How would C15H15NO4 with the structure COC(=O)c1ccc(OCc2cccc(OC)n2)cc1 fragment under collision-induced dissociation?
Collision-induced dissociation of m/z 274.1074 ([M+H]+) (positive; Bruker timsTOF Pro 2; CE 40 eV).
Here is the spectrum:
77.040:0.36
78.035:0.02
79.043:0.19
79.056:0.16
80.051:0.18
81.035:0.03
91.043:0.20
92.051:0.24
93.058:0.08
94.066:0.27
107.037:0.29
108.045:0.29
122.061:0.96
123.069:1.00
199.064:0.03
Ion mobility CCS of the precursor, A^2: 167.6
